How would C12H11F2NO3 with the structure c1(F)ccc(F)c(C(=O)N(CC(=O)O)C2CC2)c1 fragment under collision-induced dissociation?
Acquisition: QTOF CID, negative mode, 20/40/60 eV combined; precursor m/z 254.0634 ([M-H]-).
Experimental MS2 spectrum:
93.014 | 100 "C6H2F-"; 113.020 | 82 "C6H3F2-"; 190.067 | 68 "C11H9FNO-"; 162.072 | 66 "C10H9FN-"; 149.028 | 52 "C8H4FNO-"; 150.035 | 29; 73.007 | 16 "C6H-"; 175.044 | 15 "C10H6FNO-"
